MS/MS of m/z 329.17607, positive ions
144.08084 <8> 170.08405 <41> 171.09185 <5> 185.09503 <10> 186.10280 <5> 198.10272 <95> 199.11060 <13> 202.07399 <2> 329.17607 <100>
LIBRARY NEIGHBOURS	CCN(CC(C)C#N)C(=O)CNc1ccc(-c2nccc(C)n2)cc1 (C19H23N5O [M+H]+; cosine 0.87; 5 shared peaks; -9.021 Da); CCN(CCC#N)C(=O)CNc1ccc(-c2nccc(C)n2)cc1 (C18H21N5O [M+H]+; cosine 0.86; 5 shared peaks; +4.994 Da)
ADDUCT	[M+H]+
FORMULA	C21H20N4
PRECURSOR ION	C21H21N4+
CLASS	Indoles and derivatives / Tryptamines and derivatives
NAME	Serdemetan
SMILES	c1ccc2c(CCNc3ccc(Nc4ccncc4)cc3)c[nH]c2c1
INSTRUMENT	Orbitrap ID-X
COLLISION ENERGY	stepped or merged NCE 15/20/60
